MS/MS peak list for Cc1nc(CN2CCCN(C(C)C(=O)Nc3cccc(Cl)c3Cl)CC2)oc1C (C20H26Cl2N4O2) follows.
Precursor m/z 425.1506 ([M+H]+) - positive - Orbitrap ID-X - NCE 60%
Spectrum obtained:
++, 5–30 %: [82.0649 [C5H8N+]; 96.0804 [C6H10N+]; 139.1226 [C8H15N2+]]
+++, > 30 %: [58.0649 [C3H8N+]; 70.0649 [C4H8N+]; 84.0805 [C5H10N+]; 110.0597 [C6H8NO+]; 112.0992 [C6H12N2+]]
